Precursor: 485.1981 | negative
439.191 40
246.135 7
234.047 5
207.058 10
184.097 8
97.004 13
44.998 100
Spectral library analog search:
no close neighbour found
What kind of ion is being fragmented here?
[M+HCOO]-
Monoisotopic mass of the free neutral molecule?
440.1994
Suggest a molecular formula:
C22H28N6O2S
Connectivity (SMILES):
CSc1ccc(CNC(=O)Cn2nc3c(N4CC(C)CC(C)C4)nccn3c2=O)cc1
Which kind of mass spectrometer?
Orbitrap ID-X
Which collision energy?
merged NCE 15/20/60
